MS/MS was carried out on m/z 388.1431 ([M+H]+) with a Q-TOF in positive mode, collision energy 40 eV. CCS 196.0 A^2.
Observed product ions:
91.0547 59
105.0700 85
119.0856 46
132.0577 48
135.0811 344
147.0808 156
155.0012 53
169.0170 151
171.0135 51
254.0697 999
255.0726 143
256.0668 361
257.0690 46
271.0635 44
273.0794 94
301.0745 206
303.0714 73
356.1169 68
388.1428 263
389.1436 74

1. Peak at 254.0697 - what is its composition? C11H13ClN3O2+
2. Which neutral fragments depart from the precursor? C4H9NO (morpholine) to 301.0745
3. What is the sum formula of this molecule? C20H22ClN3O3
4. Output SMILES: COc1cccc2c1CCN(c1ncc(C(=O)N3CCOCC3)cc1Cl)C2
5. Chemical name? 2-[3-chloro-5-(morpholine-4-carbonyl)pyridin-2-yl]-5-methoxy-1,2,3,4-tetrahydroisoquinoline
